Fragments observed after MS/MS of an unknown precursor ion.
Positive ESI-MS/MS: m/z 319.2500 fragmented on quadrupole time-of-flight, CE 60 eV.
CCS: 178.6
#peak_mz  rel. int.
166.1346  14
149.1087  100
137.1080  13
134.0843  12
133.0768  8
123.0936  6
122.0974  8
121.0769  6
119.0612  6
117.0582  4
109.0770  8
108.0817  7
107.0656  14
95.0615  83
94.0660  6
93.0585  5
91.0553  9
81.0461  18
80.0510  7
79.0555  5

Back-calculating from [M+H]+, 319.2500 - 1.0073 yields a neutral mass of 318.2427 Da.
10 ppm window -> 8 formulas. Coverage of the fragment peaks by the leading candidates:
C15H31FN4O2 -1.2 ppm, 12%
C18H30N4O +2.4 ppm, 87%
C16H35N2O2P -2.8 ppm, 5%
C11H27FN10 +7.2 ppm, 49%
The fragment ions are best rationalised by C18H30N4O (delta +2.4 ppm, RDBE 6).
Fragment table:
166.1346 C9H16N3+, loss of C9H15NO
149.1087 C9H13N2+, loss of C9H18N2O
137.1080 C8H13N2+, loss of C10H18N2O
134.0843 C8H10N2+, loss of C10H21N2O
95.0615 C5H7N2+, loss of C13H24N2O
91.0553 C7H7+, loss of C11H24N4O
81.0461 C4H5N2+, loss of C14H26N2O
Which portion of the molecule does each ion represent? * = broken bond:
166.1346 *N1Cc2cn[nH]c2CC(C)(C)C1
149.1087 *Cc1cn[nH]c1CC(C)(C)C*
95.0615 *Cc1cn[nH]c1C*
Everything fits [nH]1ncc2c1CC(C)(C)CN(C(=O)C1CCCCCCC1N)C2, a C18H30N4O molecule.
